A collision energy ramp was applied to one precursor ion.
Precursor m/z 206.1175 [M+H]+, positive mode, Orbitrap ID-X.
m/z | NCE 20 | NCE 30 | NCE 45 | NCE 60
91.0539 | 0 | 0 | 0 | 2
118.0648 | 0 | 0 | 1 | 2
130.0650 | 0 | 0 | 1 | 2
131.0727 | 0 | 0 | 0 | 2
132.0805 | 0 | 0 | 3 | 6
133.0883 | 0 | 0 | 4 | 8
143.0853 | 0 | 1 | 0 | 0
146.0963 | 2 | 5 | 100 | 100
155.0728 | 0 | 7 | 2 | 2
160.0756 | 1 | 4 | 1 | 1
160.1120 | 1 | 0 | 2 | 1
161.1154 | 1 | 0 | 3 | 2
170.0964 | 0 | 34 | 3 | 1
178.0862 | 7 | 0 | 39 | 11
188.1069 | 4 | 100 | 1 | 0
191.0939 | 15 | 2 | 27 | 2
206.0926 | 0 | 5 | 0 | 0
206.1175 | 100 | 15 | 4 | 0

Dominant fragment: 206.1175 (C12H16NO2+) at low energy, 146.0963 (C10H12N+) at high energy.
formula: C12H15NO2
smiles: CN1CCCc2cc(CC(=O)O)ccc21
name: 2-(1-methyl-1,2,3,4-tetrahydroquinolin-6-yl)acetic acid
